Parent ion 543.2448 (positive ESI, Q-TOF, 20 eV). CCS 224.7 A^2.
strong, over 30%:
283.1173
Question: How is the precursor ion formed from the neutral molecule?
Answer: [2M+Na]+
Question: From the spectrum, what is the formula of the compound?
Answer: C13H16N4O2
Question: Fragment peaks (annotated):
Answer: 283.1173 C13H16N4NaO2+
